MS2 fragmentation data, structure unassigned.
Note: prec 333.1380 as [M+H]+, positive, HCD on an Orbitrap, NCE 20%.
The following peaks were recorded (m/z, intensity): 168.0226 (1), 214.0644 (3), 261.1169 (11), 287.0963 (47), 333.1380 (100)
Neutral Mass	332.1307
Precursor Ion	C16H21N4O2S+
Fragments	287.0963 C14H15N4OS+; 261.1169 C13H17N4S+; 214.0644 C8H12N3O2S+
Neutral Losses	C2H6O (ethanol) to 287.0963
Formula	C16H20N4O2S
Rdbe	9
Groups	ester, aniline nitrogen, benzene ring, piperazine, thiazole
Smiles	CCOC(=O)c1sc(N2CCN(c3ccccc3)CC2)nc1N
